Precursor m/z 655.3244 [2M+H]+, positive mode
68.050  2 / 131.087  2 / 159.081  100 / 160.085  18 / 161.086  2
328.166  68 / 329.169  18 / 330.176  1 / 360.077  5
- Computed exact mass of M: 327.1583
- Chemical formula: C18H21N3O3
- Substructures: amide, alcohol, benzene ring, pyrrolidine
- SMILES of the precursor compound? Cc1noc(C2CC(O)CN2C(=O)c2ccc3c(c2)CCCC3)n1
- Instrument: Bruker timsTOF Pro 2
- CE: 20/40/60 eV combined
- CCS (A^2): 253.3
